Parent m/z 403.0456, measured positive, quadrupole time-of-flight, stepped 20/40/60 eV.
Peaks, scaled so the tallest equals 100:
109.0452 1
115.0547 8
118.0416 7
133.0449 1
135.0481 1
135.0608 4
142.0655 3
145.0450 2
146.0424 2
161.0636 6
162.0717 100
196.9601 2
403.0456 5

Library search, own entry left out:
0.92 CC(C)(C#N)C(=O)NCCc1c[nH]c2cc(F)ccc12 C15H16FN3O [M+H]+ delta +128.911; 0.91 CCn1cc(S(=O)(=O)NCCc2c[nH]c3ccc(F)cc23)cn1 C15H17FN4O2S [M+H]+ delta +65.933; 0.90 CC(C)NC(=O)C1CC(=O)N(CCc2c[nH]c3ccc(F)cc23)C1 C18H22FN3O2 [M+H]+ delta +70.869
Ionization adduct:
[M+H]+
MolecularFormula:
C19H16BrFN2O2
List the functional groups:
amide; benzene ring; indole; aryl fluoride; aryl bromide
Can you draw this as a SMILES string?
O=C(NCCc1c[nH]c2ccc(F)cc12)C1COc2ccc(Br)cc21
Name:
5-bromo-N-[2-(5-fluoro-1H-indol-3-yl)ethyl]-2,3-dihydro-1-benzofuran-3-carboxamide
